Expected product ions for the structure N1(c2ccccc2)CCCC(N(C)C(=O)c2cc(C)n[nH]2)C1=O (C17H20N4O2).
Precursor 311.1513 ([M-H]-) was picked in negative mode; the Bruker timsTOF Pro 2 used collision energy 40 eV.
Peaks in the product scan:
92.0535, 8.2 | 106.0419, 2.5 | 123.0542, 4.8 | 148.0521, 4.9 | 176.0467, 100.0 | 190.0615, 17.9 | 253.1101, 10.7 | 296.1277, 12.6
CCS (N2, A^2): 177.8
